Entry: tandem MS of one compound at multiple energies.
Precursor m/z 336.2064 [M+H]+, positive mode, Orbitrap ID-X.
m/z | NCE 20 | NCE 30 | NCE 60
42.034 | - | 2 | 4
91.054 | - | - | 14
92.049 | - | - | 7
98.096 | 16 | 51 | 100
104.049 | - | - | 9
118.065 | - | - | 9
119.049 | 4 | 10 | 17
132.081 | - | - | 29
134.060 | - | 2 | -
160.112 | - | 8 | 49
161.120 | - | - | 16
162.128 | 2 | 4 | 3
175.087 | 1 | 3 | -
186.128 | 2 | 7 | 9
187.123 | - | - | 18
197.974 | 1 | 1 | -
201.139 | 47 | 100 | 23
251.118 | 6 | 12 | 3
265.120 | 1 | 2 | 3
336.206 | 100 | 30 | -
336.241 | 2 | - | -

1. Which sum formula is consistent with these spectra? C21H25N3O
2. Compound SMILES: c1(C(=O)NN=C(C)c2ccc(N3CCCCC3)cc2)ccccc1C
